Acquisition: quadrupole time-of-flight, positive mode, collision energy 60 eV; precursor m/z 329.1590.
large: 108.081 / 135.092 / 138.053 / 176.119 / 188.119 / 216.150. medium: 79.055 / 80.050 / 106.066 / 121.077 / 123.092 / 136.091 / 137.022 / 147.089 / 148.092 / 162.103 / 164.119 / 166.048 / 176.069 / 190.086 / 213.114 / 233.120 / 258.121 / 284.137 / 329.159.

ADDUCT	[M+H]+
FORMULA	C15H19F3N4O
GROUPS	amide; pyrrolidine; pyrimidine; trifluoromethyl
SMILES	Cc1nc2c(c(N3CC(C(N)=O)C(C(F)(F)F)C3)n1)CCCC2
NAME	(3S,4S)-1-(2-methyl-5,6,7,8-tetrahydroquinazolin-4-yl)-4-(trifluoromethyl)pyrrolidine-3-carboxamide
